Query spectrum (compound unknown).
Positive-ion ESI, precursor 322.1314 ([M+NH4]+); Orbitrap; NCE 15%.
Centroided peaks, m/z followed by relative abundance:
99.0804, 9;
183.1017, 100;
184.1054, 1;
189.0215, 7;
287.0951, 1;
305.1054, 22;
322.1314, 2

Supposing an [M+NH4]+ ion, M works out to 322.1314 - 18.0338 = 304.0976 Da.
Neutral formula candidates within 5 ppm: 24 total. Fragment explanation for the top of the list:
C15H17N2O3P -0.3 ppm, 99%
C13H20O6S -1.6 ppm, 99%
C11H14F2N4O4 -2.4 ppm, 99%
Tied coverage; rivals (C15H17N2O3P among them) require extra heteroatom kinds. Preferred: C13H20O6S, -1.6 ppm, RDBE 4.
Formulas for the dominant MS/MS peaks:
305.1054 C13H21O6S+, loss of ammonia from the adduct (H3N)
183.1017 C10H15O3+, loss of C3H9NO3S
Compound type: Fatty acids and conjugates
Best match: 2-hydroxy-3-(10-methyl-2,7-dioxooxecan-5-yl)sulfanylpropanoic acid (C13H20O6S), SMILES CC1CCC(=O)CC(SCC(O)C(=O)O)CCC(=O)O1
